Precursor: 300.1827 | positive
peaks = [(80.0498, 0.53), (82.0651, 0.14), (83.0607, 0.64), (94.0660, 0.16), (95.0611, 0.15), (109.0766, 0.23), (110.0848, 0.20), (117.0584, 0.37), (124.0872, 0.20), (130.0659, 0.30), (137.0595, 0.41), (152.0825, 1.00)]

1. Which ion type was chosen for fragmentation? [M+H]+
2. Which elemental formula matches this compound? C16H21N5O
3. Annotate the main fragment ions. 152.0825 C7H10N3O+; 83.0607 C4H7N2+; 80.0498 C5H6N+
4. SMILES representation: C1CCC(c2cccnc2)N1C(=O)Nc1c(C)nn(C)c1C
5. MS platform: Bruker timsTOF Pro 2
6. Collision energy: 60 eV
7. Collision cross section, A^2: 174.3
